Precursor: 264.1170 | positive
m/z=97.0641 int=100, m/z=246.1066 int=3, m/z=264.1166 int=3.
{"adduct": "[M+H]+", "neutral_mass": "263.1092", "candidate_formulas": "C13H17N3OS (+1.9 ppm), C11H19FNO3P (+4.0 ppm), C10H15F6N (-4.4 ppm), C15H18ClNO (+7.7 ppm), C14H18NO2P (+8.4 ppm); 18 CHNOPSFCl formulas within 10 ppm", "formula": "C13H17N3OS", "fragments": "246.1066 C13H16N3S+", "neutral_losses": "H2O (water) to 246.1066", "smiles": "CC(C)c1ccc(S(=O)Cc2nncn2C)cc1", "instrument": "Bruker timsTOF Pro 2", "collision_energy": "20 eV", "ccs": "157.7"}
